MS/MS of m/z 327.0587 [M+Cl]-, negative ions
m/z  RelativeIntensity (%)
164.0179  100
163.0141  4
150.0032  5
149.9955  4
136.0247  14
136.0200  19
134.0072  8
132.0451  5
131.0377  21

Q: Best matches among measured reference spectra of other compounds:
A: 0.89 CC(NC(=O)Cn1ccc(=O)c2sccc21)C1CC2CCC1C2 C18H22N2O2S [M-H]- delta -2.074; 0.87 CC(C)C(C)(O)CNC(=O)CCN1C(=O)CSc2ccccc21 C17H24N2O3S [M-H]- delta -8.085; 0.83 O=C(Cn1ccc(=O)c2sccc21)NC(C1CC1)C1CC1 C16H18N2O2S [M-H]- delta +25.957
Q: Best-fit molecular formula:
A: C14H16N2O3S
Q: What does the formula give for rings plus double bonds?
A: 8
Q: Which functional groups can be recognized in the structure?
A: amide; pyridine; thiophene
Q: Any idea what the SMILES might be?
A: O=C(Cn1ccc(=O)c2sccc21)NCC1CCCO1
Q: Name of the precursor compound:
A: 2-{7-oxo-4H,7H-thieno[3,2-b]pyridin-4-yl}-N-[(oxolan-2-yl)methyl]acetamide
Q: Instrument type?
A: Bruker timsTOF Pro 2
Q: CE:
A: 40 eV
Q: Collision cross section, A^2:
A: 175.6
